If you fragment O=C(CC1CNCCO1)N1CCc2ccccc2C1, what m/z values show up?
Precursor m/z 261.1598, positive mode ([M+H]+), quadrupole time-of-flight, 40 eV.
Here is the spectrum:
{86.061  0.08 C4H8NO+; 105.070  0.12 C8H9+; 117.070  0.10 C9H9+; 132.081  0.24 C9H10N+; 134.097  0.13 C9H12N+; 170.097  0.10 C12H12N+; 172.113  0.50 C12H14N+; 200.107  1.00 C13H14NO+}
